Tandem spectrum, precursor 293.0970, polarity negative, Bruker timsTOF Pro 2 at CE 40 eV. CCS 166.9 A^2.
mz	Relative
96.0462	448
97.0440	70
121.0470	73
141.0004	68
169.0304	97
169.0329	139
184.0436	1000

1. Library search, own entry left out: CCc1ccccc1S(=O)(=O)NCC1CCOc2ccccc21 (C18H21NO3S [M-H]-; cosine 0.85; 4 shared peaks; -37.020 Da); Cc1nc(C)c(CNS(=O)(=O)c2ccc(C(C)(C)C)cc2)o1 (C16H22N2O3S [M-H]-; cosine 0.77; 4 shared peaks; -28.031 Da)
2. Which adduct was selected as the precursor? [M-H]-
3. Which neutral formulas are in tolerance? C22H14O (-0.6 ppm), C14H18N2O3S (+1.6 ppm), C11H22N2O3S2 (-9.9 ppm); 39 CHNOPSFCl formulas within 10 ppm
4. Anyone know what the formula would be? C14H18N2O3S
5. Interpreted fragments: 184.0436 C8H10NO2S-; 169.0329 C8H9O2S-; 141.0004 C6H5O2S-; 96.0462 C5H6NO-
6. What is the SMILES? CCc1ccccc1S(=O)(=O)NCc1oc(C)nc1C
